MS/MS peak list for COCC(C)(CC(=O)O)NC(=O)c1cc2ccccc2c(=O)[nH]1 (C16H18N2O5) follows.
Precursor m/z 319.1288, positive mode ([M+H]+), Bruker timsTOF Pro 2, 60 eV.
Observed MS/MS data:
81.034 3
85.066 4
89.039 100
99.045 3
117.034 17
144.045 93
153.046 14
162.056 4
171.057 3
